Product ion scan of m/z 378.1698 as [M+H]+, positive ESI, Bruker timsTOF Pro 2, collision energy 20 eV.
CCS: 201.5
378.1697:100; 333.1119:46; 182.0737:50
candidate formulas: C15H27N3O6S (+1.2 ppm), C9H26ClFN9O2P (+1.5 ppm), C18H24ClN5O2 (+1.8 ppm), C21H28FNS2 (-5.8 ppm), C21H20FN5O (-7.1 ppm); 83 CHNOPSFCl formulas within 10 ppm
formula: C18H24ClN5O2
name: N-[1-(4-chlorophenyl)-2-(dimethylamino)ethyl]-1-(oxan-4-yl)-1H-1,2,3-triazole-4-carboxamide
smiles: CN(C)CC(NC(=O)c1cn(C2CCOCC2)nn1)c1ccc(Cl)cc1
